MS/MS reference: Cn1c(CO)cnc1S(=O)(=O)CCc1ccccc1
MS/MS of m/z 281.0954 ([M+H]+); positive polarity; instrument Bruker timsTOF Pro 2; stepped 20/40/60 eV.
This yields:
30-100%	105.070	281.096	77.039
5-30%	217.134	159.023	79.055	125.071	103.055	126.079	177.033	111.056	113.071
0-5%	83.060
CCS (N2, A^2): 155.5
